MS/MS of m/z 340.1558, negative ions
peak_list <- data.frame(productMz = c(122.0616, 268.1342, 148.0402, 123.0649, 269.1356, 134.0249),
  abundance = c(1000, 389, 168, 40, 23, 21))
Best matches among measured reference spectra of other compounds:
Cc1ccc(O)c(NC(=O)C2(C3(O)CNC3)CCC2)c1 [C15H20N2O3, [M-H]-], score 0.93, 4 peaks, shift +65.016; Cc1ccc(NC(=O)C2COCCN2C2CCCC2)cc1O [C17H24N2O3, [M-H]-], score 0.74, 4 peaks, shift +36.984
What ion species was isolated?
[M-H]-
What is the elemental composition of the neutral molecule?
C20H23NO4
Assign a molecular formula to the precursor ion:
C20H22NO4-
Interpreted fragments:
268.1342 C17H18NO2-, 148.0402 C8H6NO2-, 122.0616 C7H8NO-
SMILES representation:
Cc1ccc(C(C)C(=O)Nc2ccc(C)c(OC(C)C(=O)O)c2)cc1
Instrument:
Bruker timsTOF Pro 2
CE:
40 eV
Collision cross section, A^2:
199.6
